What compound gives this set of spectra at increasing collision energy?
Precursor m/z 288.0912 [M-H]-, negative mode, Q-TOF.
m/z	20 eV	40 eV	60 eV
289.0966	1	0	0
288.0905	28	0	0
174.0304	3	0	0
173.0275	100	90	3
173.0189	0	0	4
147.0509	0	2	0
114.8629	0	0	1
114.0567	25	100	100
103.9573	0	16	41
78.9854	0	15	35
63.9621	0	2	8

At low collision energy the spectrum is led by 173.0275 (C7H9O3S-); at high energy, 114.0567 (C5H8NO2-) takes over.
Which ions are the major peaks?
173.0275 C7H9O3S-; 114.0567 C5H8NO2-; 103.9573 C2O3S-; 78.9854 CH3O2S-
Which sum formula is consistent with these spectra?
C12H19NO5S
Compound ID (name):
1-[2-(cyclopentanesulfonyl)acetyl]pyrrolidine-3-carboxylic acid
Annotation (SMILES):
O=C(O)C1CCN(C(=O)CS(=O)(=O)C2CCCC2)C1
